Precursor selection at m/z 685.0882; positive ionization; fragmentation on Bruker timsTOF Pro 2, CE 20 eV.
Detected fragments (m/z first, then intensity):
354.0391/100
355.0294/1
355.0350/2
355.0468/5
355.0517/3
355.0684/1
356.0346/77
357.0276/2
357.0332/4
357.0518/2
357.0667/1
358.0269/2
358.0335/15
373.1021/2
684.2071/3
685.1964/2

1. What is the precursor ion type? [2M+Na]+
2. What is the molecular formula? C13H15Cl2N3O3
3. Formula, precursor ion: C26H30Cl4N6NaO6+
